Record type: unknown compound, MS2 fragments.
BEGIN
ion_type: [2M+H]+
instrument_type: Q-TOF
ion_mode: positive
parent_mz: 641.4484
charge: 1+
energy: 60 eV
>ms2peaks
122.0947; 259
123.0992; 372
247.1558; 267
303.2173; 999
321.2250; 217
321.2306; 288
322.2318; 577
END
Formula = C17H28N4O2
Groups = amide, tertiary amine
Smiles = CCC(=O)N1CCCN(Cc2noc(C3CCCCC3)n2)CC1
